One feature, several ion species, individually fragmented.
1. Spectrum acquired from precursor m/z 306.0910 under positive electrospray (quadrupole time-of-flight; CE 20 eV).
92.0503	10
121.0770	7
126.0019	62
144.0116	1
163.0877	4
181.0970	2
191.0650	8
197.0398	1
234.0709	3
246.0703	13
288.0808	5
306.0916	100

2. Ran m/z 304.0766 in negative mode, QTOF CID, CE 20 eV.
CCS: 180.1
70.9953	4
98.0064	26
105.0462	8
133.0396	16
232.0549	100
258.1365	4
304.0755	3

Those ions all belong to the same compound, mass 305.0837 from 306.0910 as [M+H]+, 305.0839 from 304.0766 as [M-H]-.
Molecular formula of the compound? C14H15N3O3S
Main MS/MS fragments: from the [M+H]+ precursor, 288.0808 C14H14N3O2S+, 246.0703 C12H12N3OS+, 126.0019 C5H4NOS+, 121.0770 C7H9N2+, 92.0503 C6H6N+
Structural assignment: Cc1ncsc1C(=O)N(CCC(=O)O)Cc1cccnc1
Name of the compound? 3-[1-(4-methyl-1,3-thiazol-5-yl)-N-[(pyridin-3-yl)methyl]formamido]propanoic acid
